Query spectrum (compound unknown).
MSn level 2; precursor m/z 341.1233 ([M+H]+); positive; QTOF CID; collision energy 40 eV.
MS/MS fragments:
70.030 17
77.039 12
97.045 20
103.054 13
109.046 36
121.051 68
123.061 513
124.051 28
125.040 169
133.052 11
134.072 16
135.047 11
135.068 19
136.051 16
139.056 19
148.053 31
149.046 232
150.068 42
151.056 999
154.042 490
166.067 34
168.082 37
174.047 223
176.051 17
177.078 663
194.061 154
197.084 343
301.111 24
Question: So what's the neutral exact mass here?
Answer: 340.1147
Question: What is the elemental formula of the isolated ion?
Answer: C15H16F3N4O2+
Question: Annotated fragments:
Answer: 197.084 C8H10FN4O+, 154.042 C6H5FN3O+, 149.046 C6H5N4O+
Question: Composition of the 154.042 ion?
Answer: C6H5FN3O+
Question: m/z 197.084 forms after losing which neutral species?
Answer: C7H6F2O
Question: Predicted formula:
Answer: C15H15F3N4O2
Question: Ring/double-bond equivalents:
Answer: 9
Question: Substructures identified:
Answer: urea, benzene ring, pyrazole, aryl fluoride
Question: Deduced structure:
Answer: Cn1ncc(NC(=O)N2CCOc3cccc(F)c3C2)c1C(F)F
